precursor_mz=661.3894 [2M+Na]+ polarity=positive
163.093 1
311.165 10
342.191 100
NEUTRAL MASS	319.2008
FORMULA	C16H25N5O2
INSTRUMENT	Bruker timsTOF Pro 2
COLLISION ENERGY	20 eV
CCS	251.9
